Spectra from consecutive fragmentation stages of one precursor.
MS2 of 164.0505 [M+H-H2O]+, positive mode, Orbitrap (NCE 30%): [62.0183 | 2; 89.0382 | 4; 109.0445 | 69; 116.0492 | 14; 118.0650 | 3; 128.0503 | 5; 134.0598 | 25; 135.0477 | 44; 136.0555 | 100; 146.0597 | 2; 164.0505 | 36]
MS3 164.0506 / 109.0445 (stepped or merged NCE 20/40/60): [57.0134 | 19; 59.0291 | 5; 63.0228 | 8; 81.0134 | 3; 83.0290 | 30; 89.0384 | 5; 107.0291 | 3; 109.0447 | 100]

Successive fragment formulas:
C9H7FNO+, minus C2HNO gives C7H6F+
formula: C9H8FNO2
smiles: O=C(O)C1(c2ccc(F)cn2)CC1
